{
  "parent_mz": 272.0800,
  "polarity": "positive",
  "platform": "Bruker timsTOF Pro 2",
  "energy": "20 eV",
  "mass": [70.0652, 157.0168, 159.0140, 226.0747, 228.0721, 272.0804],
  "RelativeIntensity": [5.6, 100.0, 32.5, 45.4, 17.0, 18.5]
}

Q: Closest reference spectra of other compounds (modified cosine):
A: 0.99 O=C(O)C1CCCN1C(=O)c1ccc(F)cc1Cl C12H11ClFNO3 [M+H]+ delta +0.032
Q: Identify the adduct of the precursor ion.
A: [M+H]+
Q: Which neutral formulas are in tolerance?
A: C10H6FN9 (-1.1 ppm), C11H14ClN3O3 (+1.3 ppm), C9H13N5O3S (-4.4 ppm), C9H19ClNO4P (-4.8 ppm), C11H17Cl2F2N (+7.8 ppm); 26 CHNOPSFCl formulas within 10 ppm
Q: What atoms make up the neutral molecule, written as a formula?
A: C11H14ClN3O3
Q: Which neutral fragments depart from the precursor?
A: CH2O2 (formic acid (or H2O + CO)) to 226.0747
Q: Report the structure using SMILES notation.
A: Cc1c(Cl)c(C(=O)N2CCCC2C(=O)O)nn1C
